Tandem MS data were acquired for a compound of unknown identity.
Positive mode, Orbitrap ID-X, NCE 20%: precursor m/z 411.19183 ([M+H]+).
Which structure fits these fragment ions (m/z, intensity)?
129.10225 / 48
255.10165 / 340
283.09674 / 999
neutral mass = 410.1842
formula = C23H26N2O5
smiles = Cc1oc2c(C)c3oc(=O)c(CC(=O)N4CCC(C(N)=O)CC4)c(C)c3cc2c1C
